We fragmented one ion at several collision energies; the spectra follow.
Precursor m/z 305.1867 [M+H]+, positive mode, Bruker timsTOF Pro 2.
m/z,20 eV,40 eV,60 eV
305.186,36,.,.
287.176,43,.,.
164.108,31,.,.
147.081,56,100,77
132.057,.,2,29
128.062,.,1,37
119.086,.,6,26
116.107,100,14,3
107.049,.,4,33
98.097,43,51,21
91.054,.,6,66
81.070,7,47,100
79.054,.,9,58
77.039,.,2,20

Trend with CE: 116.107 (C6H14NO+) dominant early, 81.070 (C6H9+) dominant late.
{"fragments": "287.176 C17H23N2O2+, 164.108 C10H14NO+, 147.081 C10H11O+, 132.057 C9H8O+, 128.062 C10H8+, 119.086 C9H11+, 116.107 C6H14NO+, 107.049 C7H7O+", "formula": "C17H24N2O3", "name": "1-[2-(2,3-dihydro-1-benzofuran-5-yl)ethyl]-3-[(2-hydroxycyclopentyl)methyl]urea", "smiles": "C1(O)CCCC1CNC(=O)NCCc1ccc2c(c1)CCO2"}
